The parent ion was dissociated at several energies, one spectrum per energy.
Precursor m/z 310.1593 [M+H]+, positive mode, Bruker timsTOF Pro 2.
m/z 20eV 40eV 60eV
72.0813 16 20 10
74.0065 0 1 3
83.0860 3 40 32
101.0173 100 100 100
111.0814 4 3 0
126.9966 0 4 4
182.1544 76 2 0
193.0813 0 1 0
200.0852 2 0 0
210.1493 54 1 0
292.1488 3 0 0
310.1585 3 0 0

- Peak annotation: 210.1493 C12H20NO2+, 182.1544 C11H20NO+, 101.0173 C3H5N2S+, 83.0860 C6H11+, 72.0813 C4H10N+
- MolecularFormula: C15H23N3O2S
- Annotated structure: CC(C)C(NC(=O)C1CCCCC1)C(=O)Nc1nccs1
